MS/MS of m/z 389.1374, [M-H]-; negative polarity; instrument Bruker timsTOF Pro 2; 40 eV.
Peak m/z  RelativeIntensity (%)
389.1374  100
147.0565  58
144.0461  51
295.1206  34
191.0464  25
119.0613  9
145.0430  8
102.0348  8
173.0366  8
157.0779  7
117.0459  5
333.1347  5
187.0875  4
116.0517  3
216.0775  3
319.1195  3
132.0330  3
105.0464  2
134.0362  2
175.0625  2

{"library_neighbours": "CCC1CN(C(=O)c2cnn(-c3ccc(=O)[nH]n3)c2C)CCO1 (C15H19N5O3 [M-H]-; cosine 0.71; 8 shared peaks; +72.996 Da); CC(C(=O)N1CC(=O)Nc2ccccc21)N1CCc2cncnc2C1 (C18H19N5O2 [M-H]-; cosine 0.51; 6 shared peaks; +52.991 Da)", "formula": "C20H18N6O3", "groups": "amide, nitrile, benzene ring, morpholine, pyrazole", "smiles": "[nH]1nc(-n2ncc(C(=O)N3CCOC(c4cccc(C#N)c4)C3)c2C)ccc1=O", "name": "3-{4-[5-methyl-1-(6-oxo-1,6-dihydropyridazin-3-yl)-1H-pyrazole-4-carbonyl]morpholin-2-yl}benzonitrile"}
